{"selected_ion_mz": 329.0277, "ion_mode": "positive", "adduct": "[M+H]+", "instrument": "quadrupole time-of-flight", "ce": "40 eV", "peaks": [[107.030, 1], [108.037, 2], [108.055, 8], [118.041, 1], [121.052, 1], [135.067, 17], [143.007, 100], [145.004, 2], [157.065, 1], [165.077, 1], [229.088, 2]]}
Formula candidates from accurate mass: C14H14Cl2N2OS (+0.1 ppm), C12H10ClFN4O2S (+2.2 ppm), C12H9F5O3S (+3.6 ppm), C16H8O8 (-4.6 ppm), C15H12ClF2O2P (-8.3 ppm); 110 CHNOPSFCl formulas within 10 ppm. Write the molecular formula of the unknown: C12H10ClFN4O2S. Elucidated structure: Cn1cc(C#N)c(NS(=O)(=O)Cc2ccc(Cl)c(F)c2)n1.
